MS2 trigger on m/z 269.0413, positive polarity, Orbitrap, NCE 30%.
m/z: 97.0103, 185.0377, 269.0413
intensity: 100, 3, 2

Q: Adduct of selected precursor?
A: [M+H]+
Q: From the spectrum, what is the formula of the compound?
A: C11H12N2O2S2
Q: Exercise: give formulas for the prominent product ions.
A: 185.0377 C7H9N2O2S+, 97.0103 C5H5S+
Q: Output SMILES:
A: COC(=O)c1sc(NCc2ccsc2)nc1C
